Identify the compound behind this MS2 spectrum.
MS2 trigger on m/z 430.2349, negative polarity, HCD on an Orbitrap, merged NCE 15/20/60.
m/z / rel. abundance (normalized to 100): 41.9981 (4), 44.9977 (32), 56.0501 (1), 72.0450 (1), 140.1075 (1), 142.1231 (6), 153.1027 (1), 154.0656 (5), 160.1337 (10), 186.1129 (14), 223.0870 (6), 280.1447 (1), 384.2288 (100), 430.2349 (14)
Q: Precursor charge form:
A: [M+HCOO]-
Q: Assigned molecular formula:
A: C22H31N3O3
Q: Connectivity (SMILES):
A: CC(NC(=O)NC(CO)CC(O)C(C)(C)C)c1ccc(-c2ccncc2)cc1
